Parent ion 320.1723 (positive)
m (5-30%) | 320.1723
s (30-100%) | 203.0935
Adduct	[M+H]+
Formula	C15H21N5O3
Rdbe	8
Smiles	CCCN(CC(=O)O)C(=O)c1cn(C)nc1-c1cnn(CC)c1
Instrument	Bruker timsTOF Pro 2
Collision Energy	20 eV
Ccs	177.2
